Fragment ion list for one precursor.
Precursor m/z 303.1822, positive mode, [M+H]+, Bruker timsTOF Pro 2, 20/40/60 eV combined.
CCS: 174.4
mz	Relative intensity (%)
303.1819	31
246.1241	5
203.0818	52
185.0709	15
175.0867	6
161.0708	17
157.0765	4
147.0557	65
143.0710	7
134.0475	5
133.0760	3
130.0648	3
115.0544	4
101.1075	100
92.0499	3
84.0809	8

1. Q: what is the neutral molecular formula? C16H22N4O2
2. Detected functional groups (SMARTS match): amide, secondary amine, benzene ring, piperazine, imidazole
3. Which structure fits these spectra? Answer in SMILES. C1CNCC(C)N1C(=O)CCCc1ccc2[nH]c(=O)[nH]c2c1
